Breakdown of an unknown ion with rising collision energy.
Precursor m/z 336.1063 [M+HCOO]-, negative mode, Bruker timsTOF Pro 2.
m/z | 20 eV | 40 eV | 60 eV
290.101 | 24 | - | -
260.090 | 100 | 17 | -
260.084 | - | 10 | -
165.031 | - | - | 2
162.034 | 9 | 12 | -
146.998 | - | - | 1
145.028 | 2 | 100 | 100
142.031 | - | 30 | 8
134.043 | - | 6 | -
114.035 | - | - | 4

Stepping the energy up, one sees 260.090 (C12H13F3NO2-) lose its lead to 145.028 (C7H4F3-).
formula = C13H16F3NO3
smiles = OCC(NC(=O)C(C)(C)O)c1ccccc1C(F)(F)F
